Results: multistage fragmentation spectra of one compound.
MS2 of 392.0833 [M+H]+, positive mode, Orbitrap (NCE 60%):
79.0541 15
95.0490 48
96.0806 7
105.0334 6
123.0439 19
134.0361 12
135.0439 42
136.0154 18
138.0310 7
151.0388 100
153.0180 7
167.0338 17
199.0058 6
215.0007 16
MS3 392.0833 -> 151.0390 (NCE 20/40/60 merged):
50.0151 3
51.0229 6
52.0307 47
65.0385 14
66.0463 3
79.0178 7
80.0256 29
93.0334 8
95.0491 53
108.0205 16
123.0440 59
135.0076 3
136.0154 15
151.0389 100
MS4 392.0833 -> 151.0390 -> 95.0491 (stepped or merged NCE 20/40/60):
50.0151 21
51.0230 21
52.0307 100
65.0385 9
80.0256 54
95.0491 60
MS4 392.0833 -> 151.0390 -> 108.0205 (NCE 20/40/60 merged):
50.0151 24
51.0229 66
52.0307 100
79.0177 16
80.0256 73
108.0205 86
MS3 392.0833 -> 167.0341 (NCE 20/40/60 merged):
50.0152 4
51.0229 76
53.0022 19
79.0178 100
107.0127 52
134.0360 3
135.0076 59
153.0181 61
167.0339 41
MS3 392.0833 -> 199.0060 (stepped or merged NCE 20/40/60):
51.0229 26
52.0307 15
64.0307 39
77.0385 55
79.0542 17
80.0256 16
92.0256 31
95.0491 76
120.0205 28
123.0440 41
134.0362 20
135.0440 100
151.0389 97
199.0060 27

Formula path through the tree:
C15H22NO7S2+ -(C7H15NO4S2)-> C8H7O3+ -(C2O2)-> C6H7O+
C15H22NO7S2+ -(C7H15NO4S2)-> C8H7O3+ -(C2H3O)-> C6H4O2+
C15H22NO7S2+ -(C7H15NO3S)-> C8H7O4S+
{"formula": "C15H21NO7S2", "smiles": "COc1ccc(S(=O)(=O)N2CCCC(S(C)(=O)=O)CC2)cc1C(=O)O"}
